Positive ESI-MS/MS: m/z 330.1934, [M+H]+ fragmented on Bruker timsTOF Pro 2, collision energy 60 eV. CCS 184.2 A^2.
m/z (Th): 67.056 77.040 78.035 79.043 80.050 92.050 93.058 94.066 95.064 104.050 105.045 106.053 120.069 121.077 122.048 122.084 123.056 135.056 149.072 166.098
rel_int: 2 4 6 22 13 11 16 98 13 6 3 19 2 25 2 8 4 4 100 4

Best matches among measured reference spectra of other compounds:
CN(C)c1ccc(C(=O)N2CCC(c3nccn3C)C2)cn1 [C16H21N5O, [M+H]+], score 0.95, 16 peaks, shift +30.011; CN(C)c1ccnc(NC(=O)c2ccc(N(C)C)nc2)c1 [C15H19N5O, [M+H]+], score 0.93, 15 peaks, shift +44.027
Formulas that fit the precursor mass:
C11H29Cl2N7 (-0.1 ppm), C17H23N5O2 (+2.9 ppm), C17H31NOS2 (+4.3 ppm), C14H27N5O2S (-7.4 ppm), C11H28ClN5O4 (+9.5 ppm); 25 CHNOPSFCl formulas within 10 ppm
Identify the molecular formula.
C17H23N5O2
Candidate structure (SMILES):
CN(C)c1ccc(C(=O)NC2CCCOC2c2cnn(C)c2)cn1
